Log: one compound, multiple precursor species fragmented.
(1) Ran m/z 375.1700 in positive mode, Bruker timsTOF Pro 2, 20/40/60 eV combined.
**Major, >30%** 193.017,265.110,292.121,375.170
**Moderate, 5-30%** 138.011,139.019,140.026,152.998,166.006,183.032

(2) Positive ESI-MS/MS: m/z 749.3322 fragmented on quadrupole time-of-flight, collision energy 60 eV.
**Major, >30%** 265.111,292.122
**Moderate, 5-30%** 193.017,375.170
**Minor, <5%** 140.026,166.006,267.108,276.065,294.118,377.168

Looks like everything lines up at 374.1627 from 375.1700 as [M+H]+; 374.1625 from 749.3322 as [2M+H]+ neutral.
{"formula": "C18H23ClN6O", "fragments": "from the [2M+H]+ precursor, 375.170 C18H24ClN6O+; 265.111 C14H18ClN2O+; 193.017 C9H6ClN2O+; 166.006 C8H5ClNO+", "smiles": "CC1CCCCN1C(=O)c1ccc(NCc2nnnn2C2CC2)cc1Cl"}
